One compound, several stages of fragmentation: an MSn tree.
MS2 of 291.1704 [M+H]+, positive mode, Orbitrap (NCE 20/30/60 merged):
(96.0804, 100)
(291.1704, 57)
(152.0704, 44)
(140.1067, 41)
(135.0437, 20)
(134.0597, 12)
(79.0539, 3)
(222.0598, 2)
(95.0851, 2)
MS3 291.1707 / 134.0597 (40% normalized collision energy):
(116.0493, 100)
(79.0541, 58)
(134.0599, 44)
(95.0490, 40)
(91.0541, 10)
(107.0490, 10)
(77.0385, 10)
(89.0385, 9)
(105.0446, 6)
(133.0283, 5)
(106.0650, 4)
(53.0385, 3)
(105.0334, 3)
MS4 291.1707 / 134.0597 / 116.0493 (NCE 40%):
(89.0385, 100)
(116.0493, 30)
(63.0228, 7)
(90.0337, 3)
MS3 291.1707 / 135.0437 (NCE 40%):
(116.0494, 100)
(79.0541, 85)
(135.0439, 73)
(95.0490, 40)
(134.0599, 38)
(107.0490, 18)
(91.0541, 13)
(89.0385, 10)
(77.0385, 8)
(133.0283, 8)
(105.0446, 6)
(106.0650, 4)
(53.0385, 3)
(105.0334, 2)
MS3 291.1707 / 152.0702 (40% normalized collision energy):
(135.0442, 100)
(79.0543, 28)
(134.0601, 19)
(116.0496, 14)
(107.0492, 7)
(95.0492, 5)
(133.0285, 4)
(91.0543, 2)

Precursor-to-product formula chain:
C16H23N2O3+, minus C8H15NO2 gives C8H8NO+, minus H2O gives C8H6N+
C16H23N2O3+, minus C8H16N2O gives C8H7O2+
C16H23N2O3+, minus C8H13NO gives C8H10NO2+
Formula	C16H22N2O3
Smiles	O=C(CCC1CCCNC1)NCc1ccccc1C(=O)O
